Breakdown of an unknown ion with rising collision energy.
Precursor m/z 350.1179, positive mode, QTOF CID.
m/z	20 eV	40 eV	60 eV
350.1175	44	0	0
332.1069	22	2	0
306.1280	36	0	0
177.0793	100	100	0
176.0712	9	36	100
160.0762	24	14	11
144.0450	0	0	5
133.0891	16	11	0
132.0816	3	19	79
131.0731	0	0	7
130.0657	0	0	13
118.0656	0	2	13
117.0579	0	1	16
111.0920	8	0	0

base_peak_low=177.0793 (C10H11NO2+); base_peak_high=176.0712 (C10H10NO2+)
adduct: [M+H]+
formula: C16H19N3O4S
smiles: CC(C)n1cnc(S(=O)(=O)N2CCCc3cc(C(=O)O)ccc32)c1
